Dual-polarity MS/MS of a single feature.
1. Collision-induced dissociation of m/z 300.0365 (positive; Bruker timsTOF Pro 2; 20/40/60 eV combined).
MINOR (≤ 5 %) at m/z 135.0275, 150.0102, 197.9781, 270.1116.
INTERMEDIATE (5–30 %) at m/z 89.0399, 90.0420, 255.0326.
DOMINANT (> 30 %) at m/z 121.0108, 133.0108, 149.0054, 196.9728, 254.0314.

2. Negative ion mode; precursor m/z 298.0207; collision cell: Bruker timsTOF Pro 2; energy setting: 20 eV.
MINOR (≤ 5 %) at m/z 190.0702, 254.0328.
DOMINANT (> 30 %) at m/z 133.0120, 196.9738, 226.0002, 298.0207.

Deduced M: 299.0292 from 300.0365 as [M+H]+, 299.0280 from 298.0207 as [M-H]-.
1. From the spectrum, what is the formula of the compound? C12H13NO4S2
2. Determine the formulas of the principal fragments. from the [M-H]- precursor, 226.0002 C9H8NO2S2-, 196.9738 C8H5O2S2-, 133.0120 C8H5S-
3. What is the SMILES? CC(C(=O)O)N(C)S(=O)(=O)c1csc2ccccc12
4. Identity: 2-(N-methyl-1-benzothiophene-3-sulfonamido)propanoic acid
